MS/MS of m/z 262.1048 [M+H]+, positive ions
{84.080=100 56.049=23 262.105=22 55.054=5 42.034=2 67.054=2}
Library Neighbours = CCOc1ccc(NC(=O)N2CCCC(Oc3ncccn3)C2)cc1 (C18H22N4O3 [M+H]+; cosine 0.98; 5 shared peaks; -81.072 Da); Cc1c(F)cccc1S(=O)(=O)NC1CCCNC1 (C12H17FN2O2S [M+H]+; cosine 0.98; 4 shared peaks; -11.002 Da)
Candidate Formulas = C10H11N7O2 (+0.4 ppm), C12H14F3NO2 (-0.5 ppm), C7H15ClF3N5 (+2.7 ppm), C7H12FN7O3 (-4.0 ppm), C9H15F4NO3 (-4.9 ppm); 9 CHNOPSFCl formulas within 5 ppm
Formula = C12H14F3NO2
Fragments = 84.080 C5H10N+; 56.049 C3H6N+; 55.054 C4H7+
Diagnostic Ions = 84.080 = tetrahydropyridinium (piperidine type)
Smiles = FC(F)(F)Oc1ccc(OC2CCNCC2)cc1
Name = 4-[4-(Trifluoromethoxy)phenoxy]piperidine
Instrument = Orbitrap ID-X
Collision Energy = NCE 30
